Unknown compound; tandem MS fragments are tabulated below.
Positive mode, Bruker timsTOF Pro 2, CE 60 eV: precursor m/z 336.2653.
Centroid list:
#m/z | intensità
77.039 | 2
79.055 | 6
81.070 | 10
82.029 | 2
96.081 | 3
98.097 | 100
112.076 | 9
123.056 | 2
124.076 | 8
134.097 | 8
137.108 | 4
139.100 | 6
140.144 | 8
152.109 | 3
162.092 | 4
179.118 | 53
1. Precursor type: [M+H]+
2. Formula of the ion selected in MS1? C19H34N3O2+
3. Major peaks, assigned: 179.118 C10H15N2O+, 134.097 C9H12N+, 112.076 C6H10NO+, 98.097 C6H12N+, 81.070 C6H9+
4. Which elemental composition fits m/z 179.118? C10H15N2O+
5. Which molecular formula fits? C19H33N3O2
6. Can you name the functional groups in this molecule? amide, tertiary amine
7. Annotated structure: CC(CN1CCCCCC1)NC(=O)CCc1ncc(C(C)(C)C)o1
8. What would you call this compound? N-[1-(azepan-1-yl)propan-2-yl]-3-(5-tert-butyl-1,3-oxazol-2-yl)propanamide
